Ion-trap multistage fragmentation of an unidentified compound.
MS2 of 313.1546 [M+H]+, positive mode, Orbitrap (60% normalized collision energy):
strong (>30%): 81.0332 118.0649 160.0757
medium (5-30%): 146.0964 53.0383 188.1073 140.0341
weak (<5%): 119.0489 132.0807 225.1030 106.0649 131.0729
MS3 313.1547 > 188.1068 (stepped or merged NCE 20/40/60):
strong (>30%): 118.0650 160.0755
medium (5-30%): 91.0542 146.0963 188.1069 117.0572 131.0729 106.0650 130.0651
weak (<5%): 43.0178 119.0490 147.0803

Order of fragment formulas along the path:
C18H21N2O3+ -(C6H7NO2)-> C12H14NO+
Q: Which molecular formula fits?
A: C18H20N2O3
Q: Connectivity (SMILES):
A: CC(=O)Nc1ccc(C2(C(=O)NCc3ccco3)CCC2)cc1
Q: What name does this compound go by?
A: 1-(4-ACETAMIDOPHENYL)-N-[(FURAN-2-YL)METHYL]CYCLOBUTANE-1-CARBOXAMIDE
